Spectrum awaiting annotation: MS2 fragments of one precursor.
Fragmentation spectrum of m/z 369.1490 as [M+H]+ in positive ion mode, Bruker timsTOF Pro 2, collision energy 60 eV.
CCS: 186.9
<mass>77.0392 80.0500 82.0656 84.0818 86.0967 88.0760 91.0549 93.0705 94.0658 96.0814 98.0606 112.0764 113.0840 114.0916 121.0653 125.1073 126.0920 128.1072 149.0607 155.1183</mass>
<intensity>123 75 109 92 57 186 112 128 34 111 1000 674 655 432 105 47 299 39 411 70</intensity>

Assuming [M+H]+, what neutral mass results? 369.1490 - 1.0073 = 368.1417 Da.
Accurate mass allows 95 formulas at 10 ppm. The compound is C17H24N2O5S (+3.1 ppm, 7 rings plus double bonds).
Interpreting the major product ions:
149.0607 C9H9O2+, loss of C8H16N2O3S
126.0920 C7H12NO+, loss of C10H13NO4S
114.0916 C6H12NO+, loss of C11H13NO4S
113.0840 C6H11NO+, loss of C11H14NO4S
112.0764 C6H10NO+, loss of C11H15NO4S
98.0606 C5H8NO+, loss of C12H17NO4S
88.0760 C4H10NO+, loss of C13H15NO4S
What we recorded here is 2,3-dimethyl-5-({4-methyl-octahydro-2H-pyrido[4,3-b][1,4]oxazin-6-yl}sulfonyl)benzoic acid, with formula C17H24N2O5S and SMILES Cc1cc(S(=O)(=O)N2CCC3OCCN(C)C3C2)cc(C(=O)O)c1C.
